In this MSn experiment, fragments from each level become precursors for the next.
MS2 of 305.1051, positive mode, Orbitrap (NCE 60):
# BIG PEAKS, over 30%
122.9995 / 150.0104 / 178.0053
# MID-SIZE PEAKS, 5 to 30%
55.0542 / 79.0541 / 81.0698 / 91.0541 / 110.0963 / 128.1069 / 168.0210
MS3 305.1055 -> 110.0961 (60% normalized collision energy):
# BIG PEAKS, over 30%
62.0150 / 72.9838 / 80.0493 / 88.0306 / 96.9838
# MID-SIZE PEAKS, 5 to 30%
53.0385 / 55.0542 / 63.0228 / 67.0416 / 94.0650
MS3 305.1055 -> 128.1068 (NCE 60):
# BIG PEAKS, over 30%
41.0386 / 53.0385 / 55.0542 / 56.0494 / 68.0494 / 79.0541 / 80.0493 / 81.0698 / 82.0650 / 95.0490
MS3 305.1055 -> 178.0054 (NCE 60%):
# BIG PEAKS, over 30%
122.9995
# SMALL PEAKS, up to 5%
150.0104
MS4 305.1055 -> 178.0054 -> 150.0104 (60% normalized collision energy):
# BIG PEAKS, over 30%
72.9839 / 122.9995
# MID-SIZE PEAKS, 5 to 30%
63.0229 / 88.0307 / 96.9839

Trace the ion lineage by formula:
C16H18ClN2O2+ -(C9H6ClNO2)-> C7H12N+
C16H18ClN2O2+ -(C9H4ClNO)-> C7H14NO+
C16H18ClN2O2+ -(C7H13NO)-> C9H5ClNO+ -(CO)-> C8H5ClN+
ADDUCT	[M+H]+
FORMULA	C16H17ClN2O2
SMILES	O=C(c1cc2ccc(Cl)cc2[nH]1)N1CC(C2CCOC2)C1
